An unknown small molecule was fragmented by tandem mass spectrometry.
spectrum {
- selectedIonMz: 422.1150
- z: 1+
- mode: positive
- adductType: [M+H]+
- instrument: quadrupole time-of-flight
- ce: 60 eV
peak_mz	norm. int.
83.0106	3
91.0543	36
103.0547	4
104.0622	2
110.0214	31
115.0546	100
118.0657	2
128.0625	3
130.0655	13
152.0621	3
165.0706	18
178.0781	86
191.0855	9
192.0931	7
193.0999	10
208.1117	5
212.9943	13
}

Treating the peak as [M+H]+ leaves a neutral of 422.1150 - 1.0073 = 421.1077 Da.
Of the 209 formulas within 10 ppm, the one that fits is C20H18F3N3O2S (+1.3 ppm, RDBE 12).
Subformula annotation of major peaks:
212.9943 C5H4F3N2O2S+, loss of C15H15N
191.0855 C15H11+, loss of C5H8F3N3O2S
130.0655 C9H8N+, loss of C11H11F3N2O2S
115.0546 C9H7+, loss of C11H12F3N3O2S
91.0543 C7H7+, loss of C13H12F3N3O2S; benzyl/tropylium
Assign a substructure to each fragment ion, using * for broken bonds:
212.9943 *S(=O)(=O)c1cnn(CC(F)(F)F)c1
191.0855 *Cc1ccccc1C(C*)c1ccccc1
130.0655 *C1CN(*)Cc2ccccc21
Match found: C20H18F3N3O2S / O=S(=O)(c1cnn(CC(F)(F)F)c1)N1Cc2ccccc2C(c2ccccc2)C1
